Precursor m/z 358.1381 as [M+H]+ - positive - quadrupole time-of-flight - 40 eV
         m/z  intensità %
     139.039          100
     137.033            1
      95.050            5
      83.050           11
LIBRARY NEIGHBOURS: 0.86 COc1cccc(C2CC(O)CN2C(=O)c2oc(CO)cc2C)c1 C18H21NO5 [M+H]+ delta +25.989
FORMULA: C16H18F3N3O3
PRECURSOR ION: C16H19F3N3O3+
FRAGMENTS: 139.039 C7H7O3+, 95.050 C6H7O+, 83.050 C5H7O+
SMILES: Cc1cc(CO)oc1C(=O)N1CCC(n2ccc(C(F)(F)F)n2)CC1
